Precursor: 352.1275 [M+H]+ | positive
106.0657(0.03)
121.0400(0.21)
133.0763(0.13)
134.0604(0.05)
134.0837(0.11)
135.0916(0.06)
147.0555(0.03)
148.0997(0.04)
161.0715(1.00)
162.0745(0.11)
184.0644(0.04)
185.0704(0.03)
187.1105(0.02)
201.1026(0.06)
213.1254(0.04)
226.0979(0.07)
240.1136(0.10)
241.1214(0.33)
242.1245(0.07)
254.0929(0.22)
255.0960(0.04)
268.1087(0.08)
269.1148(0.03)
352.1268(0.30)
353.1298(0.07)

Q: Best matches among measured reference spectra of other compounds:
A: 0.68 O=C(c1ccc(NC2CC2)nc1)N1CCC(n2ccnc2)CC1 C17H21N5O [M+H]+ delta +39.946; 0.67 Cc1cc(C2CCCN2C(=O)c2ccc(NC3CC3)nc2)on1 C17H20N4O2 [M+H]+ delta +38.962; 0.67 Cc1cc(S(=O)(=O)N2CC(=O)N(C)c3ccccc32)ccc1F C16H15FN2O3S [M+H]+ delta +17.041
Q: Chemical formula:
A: C17H16F3N3O2
Q: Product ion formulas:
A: 268.1087 C15H14N3O2+; 254.0929 C14H12N3O2+; 240.1136 C14H14N3O+; 226.0979 C13H12N3O+; 161.0715 C9H9N2O+; 134.0837 C8H10N2+; 133.0763 C8H9N2+; 121.0400 C6H5N2O+
Q: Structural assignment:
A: O=C(Nc1cccc(OCC(F)(F)F)c1)c1ccc(NC2CC2)nc1
Q: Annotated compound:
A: 6-(cyclopropylamino)-N-[3-(2,2,2-trifluoroethoxy)phenyl]pyridine-3-carboxamide
Q: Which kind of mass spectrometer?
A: Bruker timsTOF Pro 2
Q: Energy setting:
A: 40 eV
Q: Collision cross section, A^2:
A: 180.0
